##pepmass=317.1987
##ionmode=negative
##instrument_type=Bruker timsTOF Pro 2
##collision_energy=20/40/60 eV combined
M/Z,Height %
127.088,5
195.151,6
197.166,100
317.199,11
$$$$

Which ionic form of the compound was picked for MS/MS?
[M-H]-
Elemental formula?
C17H26N4O2
Fragmentation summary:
197.166 C11H21N2O-, 195.151 C11H19N2O-, 127.088 C6H11N2O-
What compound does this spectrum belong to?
N4-(3-methylbutan-2-yl)-N1-(pyridin-4-yl)piperidine-1,4-dicarboxamide
Annotated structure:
CC(C)C(C)NC(=O)C1CCN(C(=O)Nc2ccncc2)CC1
